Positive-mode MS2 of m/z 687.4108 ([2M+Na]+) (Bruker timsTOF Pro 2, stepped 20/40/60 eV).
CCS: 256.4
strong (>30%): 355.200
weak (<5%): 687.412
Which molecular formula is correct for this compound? C19H28N2O3
Proposed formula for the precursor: C38H56N4NaO6+
